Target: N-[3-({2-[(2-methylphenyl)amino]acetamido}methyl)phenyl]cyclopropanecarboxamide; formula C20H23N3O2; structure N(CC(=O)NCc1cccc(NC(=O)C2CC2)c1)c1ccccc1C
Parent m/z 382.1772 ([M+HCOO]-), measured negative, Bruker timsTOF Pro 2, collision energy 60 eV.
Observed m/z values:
84.044 29 C4H6NO-
92.051 152 C6H6N-
105.059 24 C7H7N-
106.067 231 C7H8N-
116.050 177 C8H6N-
119.061 86 C7H7N2-
121.078 999 C7H9N2-
160.077 188 C10H10NO-
173.085 104 C11H11NO-
185.072 54 C11H9N2O-
187.088 207 C11H11N2O-
189.104 339 C11H13N2O-
215.081 37
Ion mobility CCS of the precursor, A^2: 196.8
